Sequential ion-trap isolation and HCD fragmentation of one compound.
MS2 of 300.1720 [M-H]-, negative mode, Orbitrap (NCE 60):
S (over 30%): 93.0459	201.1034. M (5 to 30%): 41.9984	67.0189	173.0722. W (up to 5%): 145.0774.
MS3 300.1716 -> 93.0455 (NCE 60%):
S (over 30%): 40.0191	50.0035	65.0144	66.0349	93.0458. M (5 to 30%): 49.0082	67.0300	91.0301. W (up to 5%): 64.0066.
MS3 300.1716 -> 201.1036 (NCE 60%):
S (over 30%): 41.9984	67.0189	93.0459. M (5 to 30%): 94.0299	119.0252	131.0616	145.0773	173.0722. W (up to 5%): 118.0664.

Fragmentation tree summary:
C17H22N3O2- -(C12H17NO2)-> C5H5N2-
C17H22N3O2- -(C5H9NO)-> C12H13N2O-
Question: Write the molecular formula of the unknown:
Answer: C17H23N3O2
Question: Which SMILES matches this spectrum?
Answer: O=C(Nc1ccncc1)C1CCCCC1C(=O)N1CCCC1
